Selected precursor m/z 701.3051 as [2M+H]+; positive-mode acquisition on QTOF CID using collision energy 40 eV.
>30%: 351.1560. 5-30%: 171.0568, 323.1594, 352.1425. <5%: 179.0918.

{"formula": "C18H18N6O2", "fragments": "351.1560 C18H19N6O2+, 179.0918 C8H11N4O+, 171.0568 C10H7N2O+", "smiles": "Cn1cc(N2CCN(C(=O)c3ccc(-c4cn[nH]c4)cc3)CC2=O)cn1"}
